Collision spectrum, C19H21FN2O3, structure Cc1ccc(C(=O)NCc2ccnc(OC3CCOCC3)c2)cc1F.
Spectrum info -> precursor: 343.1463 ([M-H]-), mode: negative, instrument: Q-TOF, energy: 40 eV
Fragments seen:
faint, <5% | 152.0525 [C8H7FNO-] / 257.0763
moderate, 5-30% | 89.0391 [C7H5-] / 93.0219 [C5H3NO-] / 94.0297 [C5H4NO-] / 149.0357 [C7H5N2O2-] / 241.0773 / 259.0894 [C14H12FN2O2-] / 343.1466 [C19H20FN2O3-]
intense, >30% | 109.0462 [C7H6F-] / 121.0408 [C6H5N2O-] / 178.0874 [C10H12NO2-]
Ion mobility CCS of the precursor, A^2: 196.7
